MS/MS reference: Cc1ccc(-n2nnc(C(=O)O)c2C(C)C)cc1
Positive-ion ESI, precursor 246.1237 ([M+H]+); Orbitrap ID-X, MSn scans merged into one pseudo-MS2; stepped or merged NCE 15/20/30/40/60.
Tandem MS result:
160.1120 999
246.1238 996
118.0650 707
172.1121 671
91.0541 497
200.1070 437
157.0885 389
156.0807 249
